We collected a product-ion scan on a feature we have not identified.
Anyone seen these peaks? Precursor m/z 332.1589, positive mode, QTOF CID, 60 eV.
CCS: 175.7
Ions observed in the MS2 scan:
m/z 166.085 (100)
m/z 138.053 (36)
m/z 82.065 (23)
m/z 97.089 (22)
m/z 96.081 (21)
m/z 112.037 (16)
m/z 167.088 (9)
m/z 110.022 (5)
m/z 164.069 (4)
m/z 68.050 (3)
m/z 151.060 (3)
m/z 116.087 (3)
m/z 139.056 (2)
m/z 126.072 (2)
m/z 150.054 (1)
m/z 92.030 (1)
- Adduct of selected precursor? [M+H]+
- Formula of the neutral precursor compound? C15H20F3N3O2
- Inferred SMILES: CN1CC(NC(=O)c2coc(CC3CC3)n2)CCC1C(F)(F)F
